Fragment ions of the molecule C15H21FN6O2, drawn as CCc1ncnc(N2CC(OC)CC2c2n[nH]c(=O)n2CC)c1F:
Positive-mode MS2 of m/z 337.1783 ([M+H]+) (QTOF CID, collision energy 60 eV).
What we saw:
above 30% of base peak: 183.081, 166.079 [C8H9FN3+], 154.078 [C7H9FN3+], 136.052, 126.059 [C6H7FN2+], 125.052 [C6H6FN2+]. 5-30%: 192.094 [C10H11FN3+], 182.074 [C8H9FN3O+], 177.070, 168.058 [C7H7FN3O+], 164.083, 163.074, 162.067, 156.070, 154.042, 142.079 [C6H9FN3+], 141.047, 140.064 [C6H7FN3+], 107.061, 94.053.
Collision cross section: 177.8
